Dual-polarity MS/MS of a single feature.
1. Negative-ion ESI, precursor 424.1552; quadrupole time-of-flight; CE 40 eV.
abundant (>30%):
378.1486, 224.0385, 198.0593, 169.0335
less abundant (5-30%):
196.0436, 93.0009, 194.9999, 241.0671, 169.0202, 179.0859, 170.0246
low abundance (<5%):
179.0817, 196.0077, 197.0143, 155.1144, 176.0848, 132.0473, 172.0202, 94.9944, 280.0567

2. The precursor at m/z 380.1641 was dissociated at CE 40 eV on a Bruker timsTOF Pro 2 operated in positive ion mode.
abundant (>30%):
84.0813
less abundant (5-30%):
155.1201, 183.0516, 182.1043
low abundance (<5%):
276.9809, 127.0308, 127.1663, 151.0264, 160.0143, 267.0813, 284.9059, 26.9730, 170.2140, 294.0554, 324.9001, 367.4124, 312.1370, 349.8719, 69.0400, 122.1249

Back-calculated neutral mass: 379.1570 from 424.1552 as [M+HCOO]-; 379.1568 from 380.1641 as [M+H]+.
1. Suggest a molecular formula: C18H25N3O4S
2. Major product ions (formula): from the [M+HCOO]- precursor, 378.1486 C18H24N3O4S-; 224.0385 C10H10NO3S-; 198.0593 C9H12NO2S-; 196.0436 C9H10NO2S-; 169.0335 C8H9O2S-
3. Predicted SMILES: N(Cc1cccc(S(=O)(=O)CC)c1)C(=O)NC1CCN(C2CCC2)C1=O
